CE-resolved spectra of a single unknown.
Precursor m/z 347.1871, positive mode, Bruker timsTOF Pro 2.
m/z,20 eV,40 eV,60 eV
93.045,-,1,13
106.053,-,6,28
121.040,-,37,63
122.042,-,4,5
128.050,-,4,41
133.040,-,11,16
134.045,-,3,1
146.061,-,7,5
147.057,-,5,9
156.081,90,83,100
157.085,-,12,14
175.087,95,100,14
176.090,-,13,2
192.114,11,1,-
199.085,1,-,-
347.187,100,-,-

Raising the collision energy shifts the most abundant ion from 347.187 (C21H23N4O+) to 156.081 (C11H10N+).
Adduct: [M+H]+
Formula: C21H22N4O
Name: 6-[(cyclopropylmethyl)amino]-N-[2-(quinolin-2-yl)ethyl]pyridine-3-carboxamide
Smiles: c1(C(=O)NCCc2ccc3ccccc3n2)ccc(NCC2CC2)nc1
